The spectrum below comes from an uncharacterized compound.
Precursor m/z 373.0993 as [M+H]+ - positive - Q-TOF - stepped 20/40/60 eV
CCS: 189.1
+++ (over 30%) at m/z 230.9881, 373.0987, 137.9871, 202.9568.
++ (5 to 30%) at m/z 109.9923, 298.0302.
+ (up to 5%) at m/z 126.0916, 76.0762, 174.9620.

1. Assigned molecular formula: C16H21ClN2O4S
2. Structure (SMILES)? CCS(=O)(=O)c1ccc(Cl)c(C(=O)N2CC3OCCN(C)C3C2)c1
